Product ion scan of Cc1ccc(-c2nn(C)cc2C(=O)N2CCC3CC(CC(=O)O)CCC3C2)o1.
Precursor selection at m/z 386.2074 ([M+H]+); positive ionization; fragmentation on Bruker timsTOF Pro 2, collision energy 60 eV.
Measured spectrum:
- tall (>30%): 120.0449,133.0764 [C8H9N2+],161.0715 [C9H9N2O+],189.0666 [C10H9N2O2+]
- medium (5-30%): 79.0546 [C6H7+],92.0499 [C6H6N+],106.0656 [C7H8N+],109.0401 [C5H5N2O+],118.0529 [C7H6N2+],132.0686 [C8H8N2+],148.0397
- short (<5%): 77.0391 [C6H5+],134.0605,149.0388,171.0559 [C10H7N2O+]
CCS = 198.2
